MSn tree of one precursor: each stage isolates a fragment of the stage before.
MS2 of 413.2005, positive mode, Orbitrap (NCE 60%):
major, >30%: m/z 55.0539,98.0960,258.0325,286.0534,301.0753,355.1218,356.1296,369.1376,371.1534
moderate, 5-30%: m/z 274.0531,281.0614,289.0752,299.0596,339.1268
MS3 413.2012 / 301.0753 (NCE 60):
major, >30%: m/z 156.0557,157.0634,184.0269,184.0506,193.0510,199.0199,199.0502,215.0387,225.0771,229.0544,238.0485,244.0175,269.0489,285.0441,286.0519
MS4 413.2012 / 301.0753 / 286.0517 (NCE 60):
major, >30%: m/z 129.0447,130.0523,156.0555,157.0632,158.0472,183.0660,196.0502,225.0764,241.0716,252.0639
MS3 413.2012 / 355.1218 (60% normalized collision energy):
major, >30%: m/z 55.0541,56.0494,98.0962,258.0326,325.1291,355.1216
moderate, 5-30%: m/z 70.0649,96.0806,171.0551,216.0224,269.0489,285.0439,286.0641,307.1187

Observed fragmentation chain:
C22H29N4O2S+, minus C8H16 gives C14H13N4O2S+, minus CH3 gives C13H10N4O2S+
C22H29N4O2S+, minus C4H10 gives C18H19N4O2S+
1. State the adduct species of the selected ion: [M+H]+
2. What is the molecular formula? C22H28N4O2S
3. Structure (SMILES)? CCCOc1ccc(-c2nc(SC)nc(N3CCC(C)CC3)c2C#N)cc1OC
